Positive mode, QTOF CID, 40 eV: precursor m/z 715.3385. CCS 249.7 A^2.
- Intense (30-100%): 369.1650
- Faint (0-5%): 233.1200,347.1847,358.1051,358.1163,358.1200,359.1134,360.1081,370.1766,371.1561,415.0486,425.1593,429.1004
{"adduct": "[2M+Na]+", "formula": "C16H22N6O3"}
